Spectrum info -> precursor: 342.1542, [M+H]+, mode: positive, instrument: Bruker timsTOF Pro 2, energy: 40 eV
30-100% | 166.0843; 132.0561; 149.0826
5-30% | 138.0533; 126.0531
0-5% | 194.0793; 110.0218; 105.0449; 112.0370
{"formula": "C15H18F3N5O", "name": "N-({3H-imidazo[4,5-b]pyridin-2-yl}methyl)-1-(2,2,2-trifluoroethyl)piperidine-3-carboxamide", "smiles": "O=C(NCc1nc2cccnc2[nH]1)C1CCCN(CC(F)(F)F)C1"}
